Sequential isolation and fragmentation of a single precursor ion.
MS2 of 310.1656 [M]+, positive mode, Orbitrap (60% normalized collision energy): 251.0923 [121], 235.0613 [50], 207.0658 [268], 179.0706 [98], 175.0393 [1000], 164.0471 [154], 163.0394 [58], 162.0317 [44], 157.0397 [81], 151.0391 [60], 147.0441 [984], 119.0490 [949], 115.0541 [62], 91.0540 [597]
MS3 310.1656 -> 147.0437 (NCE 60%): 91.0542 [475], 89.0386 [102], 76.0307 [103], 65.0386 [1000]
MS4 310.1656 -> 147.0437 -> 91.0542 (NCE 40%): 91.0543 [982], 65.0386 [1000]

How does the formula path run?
C16H24NO5+ -(C7H17NO3)-> C9H7O2+ -(C2O2)-> C7H7+
formula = C16H24NO5+
np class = Shikimates and Phenylpropanoids / Phenylpropanoids (C6-C3)
name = sinapine iodide
smiles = COc1cc(C=CC(=O)OCC[N+](C)(C)C)cc(OC)c1O
reported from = Arabidopsis thaliana, Brassica napus, among others
